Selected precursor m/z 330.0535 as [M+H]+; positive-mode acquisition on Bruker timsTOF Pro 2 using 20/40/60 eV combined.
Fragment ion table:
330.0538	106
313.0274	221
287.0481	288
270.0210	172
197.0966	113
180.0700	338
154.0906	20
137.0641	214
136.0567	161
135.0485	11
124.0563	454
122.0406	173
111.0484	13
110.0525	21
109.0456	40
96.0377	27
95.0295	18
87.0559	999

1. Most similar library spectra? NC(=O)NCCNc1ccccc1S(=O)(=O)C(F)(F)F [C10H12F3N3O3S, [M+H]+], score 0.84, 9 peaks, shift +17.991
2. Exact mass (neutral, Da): 329.0457
3. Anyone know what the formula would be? C10H11F4N3O3S
4. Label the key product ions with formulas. 313.0274 C10H9F4N2O3S+; 287.0481 C9H11F4N2O2S+; 270.0210 C9H8F4NO2S+; 197.0966 C9H12FN3O+; 137.0641 C8H8FN+; 124.0563 C7H7FN+; 122.0406 C7H5FN+; 87.0559 C3H7N2O+
5. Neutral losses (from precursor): H3N (ammonia) to 313.0274; CHNO (isocyanic acid) to 287.0481
6. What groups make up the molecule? sulfone; aniline nitrogen; urea; benzene ring; trifluoromethyl; aryl fluoride
7. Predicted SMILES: NC(=O)NCCNc1ccc(F)cc1S(=O)(=O)C(F)(F)F
